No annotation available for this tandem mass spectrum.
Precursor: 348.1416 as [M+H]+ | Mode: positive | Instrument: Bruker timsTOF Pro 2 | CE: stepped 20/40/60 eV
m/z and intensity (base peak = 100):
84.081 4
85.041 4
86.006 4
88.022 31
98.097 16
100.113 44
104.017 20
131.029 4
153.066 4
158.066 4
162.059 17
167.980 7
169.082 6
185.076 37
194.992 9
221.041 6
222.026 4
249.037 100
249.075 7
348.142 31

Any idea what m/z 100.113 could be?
C6H14N+
Assign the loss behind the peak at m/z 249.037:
C6H13N
MolecularFormula:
C14H25N3O3S2
Propose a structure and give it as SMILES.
O=C(NCC1CC1)C1CSCN1S(=O)(=O)N1CCCCCC1
